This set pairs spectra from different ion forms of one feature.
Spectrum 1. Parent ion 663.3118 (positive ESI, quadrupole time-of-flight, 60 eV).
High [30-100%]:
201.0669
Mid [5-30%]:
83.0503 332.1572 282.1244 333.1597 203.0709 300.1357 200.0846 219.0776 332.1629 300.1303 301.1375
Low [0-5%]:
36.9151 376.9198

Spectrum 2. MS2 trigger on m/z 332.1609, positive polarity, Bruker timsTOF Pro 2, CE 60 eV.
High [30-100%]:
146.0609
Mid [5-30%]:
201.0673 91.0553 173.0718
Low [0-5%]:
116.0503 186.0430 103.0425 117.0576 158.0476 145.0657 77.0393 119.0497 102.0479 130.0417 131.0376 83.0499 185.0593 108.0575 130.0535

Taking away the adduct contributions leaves 331.1523 from 663.3118 as [2M+H]+, 331.1536 from 332.1609 as [M+H]+.
Anyone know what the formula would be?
C17H21N3O4
Which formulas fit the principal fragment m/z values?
from the [M+H]+ precursor, 201.0673 C11H9N2O2+, 186.0430 C10H6N2O2+, 173.0718 C10H9N2O+, 91.0553 C7H7+
Canonical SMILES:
COc1ccc(-c2cc(C(=O)NC3COCCC3OC)[nH]n2)cc1
